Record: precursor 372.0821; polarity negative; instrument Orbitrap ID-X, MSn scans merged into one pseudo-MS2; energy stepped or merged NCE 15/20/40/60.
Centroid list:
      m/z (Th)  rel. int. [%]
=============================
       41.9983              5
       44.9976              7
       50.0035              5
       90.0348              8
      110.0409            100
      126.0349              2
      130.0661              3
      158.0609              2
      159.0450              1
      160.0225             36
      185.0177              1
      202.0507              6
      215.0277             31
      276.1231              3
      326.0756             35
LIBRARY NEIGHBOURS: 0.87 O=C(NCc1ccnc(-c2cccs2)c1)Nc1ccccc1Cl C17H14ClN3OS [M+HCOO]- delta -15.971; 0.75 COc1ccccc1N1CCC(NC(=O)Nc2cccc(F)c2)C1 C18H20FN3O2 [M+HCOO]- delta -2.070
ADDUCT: [M+HCOO]-
FORMULA: C17H14FN3OS
FRAGMENTS: 326.0756 C17H13FN3OS-; 215.0277 C11H7N2OS-; 160.0225 C9H6NS-; 110.0409 C6H5FN-; 90.0348 C6H4N-
NEUTRAL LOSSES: CH2O2 (formic acid from the adduct) to 326.0756
DIAGNOSTIC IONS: 41.9983 = cyanate
GROUPS: urea; benzene ring; pyridine; thiophene; aryl fluoride
SMILES: O=C(NCc1cccnc1-c1cccs1)Nc1ccccc1F
